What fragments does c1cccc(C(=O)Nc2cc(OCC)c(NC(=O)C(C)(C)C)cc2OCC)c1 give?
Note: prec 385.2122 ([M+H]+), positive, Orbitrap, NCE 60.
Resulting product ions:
S, 30-100%: 57.070	105.033
M, 5-30%: 77.038	95.049	167.081	196.120
W, 0-5%: 53.039	139.050
